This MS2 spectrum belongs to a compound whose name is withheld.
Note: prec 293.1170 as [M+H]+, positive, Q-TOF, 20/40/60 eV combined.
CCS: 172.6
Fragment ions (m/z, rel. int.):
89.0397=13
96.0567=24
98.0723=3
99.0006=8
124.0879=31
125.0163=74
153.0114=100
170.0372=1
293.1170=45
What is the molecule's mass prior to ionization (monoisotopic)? 292.1091. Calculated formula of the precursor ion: C14H18ClN4O+. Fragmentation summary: 153.0114 C8H6ClO+; 125.0163 C7H6Cl+; 124.0879 C6H10N3+; 96.0567 C4H6N3+; 89.0397 C7H5+. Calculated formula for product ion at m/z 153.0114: C8H6ClO+. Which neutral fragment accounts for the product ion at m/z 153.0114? C6H12N4. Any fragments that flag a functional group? 125.0163 = chlorobenzyl. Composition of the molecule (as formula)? C14H17ClN4O. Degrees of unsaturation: 8. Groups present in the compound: amide; benzene ring; aryl chloride. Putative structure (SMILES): CCn1ncnc1C(C)NC(=O)c1cc(C)cc(Cl)c1. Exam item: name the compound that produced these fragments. 3-chloro-N-[1-(1-ethyl-1H-1,2,4-triazol-5-yl)ethyl]-5-methylbenzamide.
